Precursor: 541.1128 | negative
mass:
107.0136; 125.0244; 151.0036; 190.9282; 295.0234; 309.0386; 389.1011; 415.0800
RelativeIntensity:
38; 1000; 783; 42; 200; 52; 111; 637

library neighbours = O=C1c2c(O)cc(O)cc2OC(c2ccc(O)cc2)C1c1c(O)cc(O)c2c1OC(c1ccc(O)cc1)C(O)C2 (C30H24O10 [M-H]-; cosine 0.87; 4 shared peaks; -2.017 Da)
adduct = [M-H]-
neutral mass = 542.1213
formula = C30H22O10
fragments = 415.0800 C24H15O7-, 389.1011 C23H17O6-, 295.0234 C16H7O6-, 151.0036 C7H3O4-, 125.0244 C6H5O3-
rdbe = 20
smiles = O=C1CC(c2ccc(O)cc2)Oc2c1c(O)cc(O)c2C1C(=O)c2c(O)cc(O)cc2OC1c1ccc(O)cc1
reported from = Garcinia multiflora, Garcinia kola, Garcinia dulcis, Garcinia thwaitesii, among others
instrument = Orbitrap ID-X
collision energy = NCE 30
